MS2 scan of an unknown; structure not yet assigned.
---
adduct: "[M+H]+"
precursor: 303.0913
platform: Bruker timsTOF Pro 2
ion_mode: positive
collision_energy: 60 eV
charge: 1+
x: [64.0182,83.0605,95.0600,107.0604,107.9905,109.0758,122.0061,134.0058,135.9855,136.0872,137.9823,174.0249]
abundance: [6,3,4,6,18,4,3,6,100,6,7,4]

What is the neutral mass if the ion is [M+H]+? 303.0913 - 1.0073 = 302.0840 Da.
Accurate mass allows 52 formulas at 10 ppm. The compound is C14H14N4O2S (+0.9 ppm, 10 rings plus double bonds).
Taking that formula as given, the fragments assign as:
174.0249 C9H6N2S+, loss of C5H9N2O2
136.0872 C7H10N3+, loss of C7H5NO2S
135.9855 C6H2NOS+, loss of C8H13N3O
134.0058 C7H4NS+, loss of C7H11N3O2
109.0758 C6H9N2+, loss of C8H6N2O2S
107.9905 C5H2NS+, loss of C9H13N3O2
107.0604 C6H7N2+, loss of C8H8N2O2S
95.0600 C5H7N2+, loss of C9H8N2O2S
64.0182 C4H2N+, loss of C10H13N3O2S
Substructures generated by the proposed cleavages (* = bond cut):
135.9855 *C(=O)c1sccc1C#N
109.0758 *CC(*)c1cnn(C)c1
107.9905 *c1sccc1C#N
107.0604 *CC(*)c1cnn(C)c1
Best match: 2-[2-(1-methyl-1H-pyrazol-4-yl)morpholine-4-carbonyl]thiophene-3-carbonitrile (C14H14N4O2S), SMILES C1(c2cnn(C)c2)CN(C(=O)c2sccc2C#N)CCO1
